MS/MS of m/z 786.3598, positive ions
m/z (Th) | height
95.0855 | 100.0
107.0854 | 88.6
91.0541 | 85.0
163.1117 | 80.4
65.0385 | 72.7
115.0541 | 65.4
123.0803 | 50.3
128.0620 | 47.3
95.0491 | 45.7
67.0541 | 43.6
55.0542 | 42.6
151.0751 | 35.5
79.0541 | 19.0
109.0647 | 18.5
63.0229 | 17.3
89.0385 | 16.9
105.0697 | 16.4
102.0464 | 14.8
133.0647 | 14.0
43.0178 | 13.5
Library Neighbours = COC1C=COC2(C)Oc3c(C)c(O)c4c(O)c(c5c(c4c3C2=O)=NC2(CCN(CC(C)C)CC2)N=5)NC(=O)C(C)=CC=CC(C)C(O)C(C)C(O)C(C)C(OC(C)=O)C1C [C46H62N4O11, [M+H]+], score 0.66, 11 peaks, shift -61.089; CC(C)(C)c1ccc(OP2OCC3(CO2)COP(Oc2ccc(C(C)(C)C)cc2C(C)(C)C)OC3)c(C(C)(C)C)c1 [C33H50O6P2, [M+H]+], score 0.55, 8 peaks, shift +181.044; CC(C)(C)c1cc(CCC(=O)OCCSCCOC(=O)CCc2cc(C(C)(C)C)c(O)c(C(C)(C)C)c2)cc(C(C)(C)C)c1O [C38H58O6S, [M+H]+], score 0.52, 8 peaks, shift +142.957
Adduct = [M+H]+
Formula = C43H51N3O11
Fragments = 43.0178 C2H3O+
Class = Macrolactams
Name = Rifaximin
Smiles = COC1C=COC2(C)Oc3c(C)c(O)c4c(O)c(c5c(nc6cc(C)ccn65)c4c3C2=O)NC(=O)C(C)=CC=CC(C)C(O)C(C)C(O)C(C)C(OC(C)=O)C1C
Instrument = Orbitrap ID-X, MSn scans merged into one pseudo-MS2
Collision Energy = merged NCE 20/30/40/60
